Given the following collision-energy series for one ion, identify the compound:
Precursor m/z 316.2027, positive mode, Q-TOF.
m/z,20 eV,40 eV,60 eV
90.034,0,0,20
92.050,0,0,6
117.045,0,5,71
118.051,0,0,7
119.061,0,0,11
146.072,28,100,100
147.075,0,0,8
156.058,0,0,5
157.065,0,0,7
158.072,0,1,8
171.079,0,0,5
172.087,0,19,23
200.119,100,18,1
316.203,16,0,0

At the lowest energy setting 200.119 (C12H14N3+) is the base peak; at the highest, 146.072 (C8H8N3+) is.
1. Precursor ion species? [M+H]+
2. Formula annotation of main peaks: 200.119 C12H14N3+, 172.087 C10H10N3+, 146.072 C8H8N3+, 119.061 C7H7N2+, 117.045 C7H5N2+, 90.034 C6H4N+
3. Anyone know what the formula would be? C18H25N3O2
4. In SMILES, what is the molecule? Cc1ccc(N2CCC(OCC3CCCCO3)CC2)nc1C#N
